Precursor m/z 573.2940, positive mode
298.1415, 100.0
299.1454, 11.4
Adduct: [2M+Na]+
Neutral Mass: 275.1521
Formula: C16H21NO3
Fragments: 298.1415 C16H21NNaO3+
Instrument: Bruker timsTOF Pro 2
Collision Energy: 20/40/60 eV combined
Ccs: 232.5
